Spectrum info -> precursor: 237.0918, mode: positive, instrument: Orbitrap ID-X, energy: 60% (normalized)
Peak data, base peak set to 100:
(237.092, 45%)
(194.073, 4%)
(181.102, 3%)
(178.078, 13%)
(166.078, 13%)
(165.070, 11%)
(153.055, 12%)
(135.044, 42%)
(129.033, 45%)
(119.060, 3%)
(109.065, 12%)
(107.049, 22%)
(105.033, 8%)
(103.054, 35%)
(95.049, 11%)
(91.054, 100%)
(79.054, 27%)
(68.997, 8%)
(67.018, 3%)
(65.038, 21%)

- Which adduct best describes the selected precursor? [M+H]+
- Deduce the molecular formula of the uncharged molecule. C16H12O2
- What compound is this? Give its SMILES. Cc1ccc2oc(-c3ccccc3)cc(=O)c2c1
- Name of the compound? 6-Methylflavone
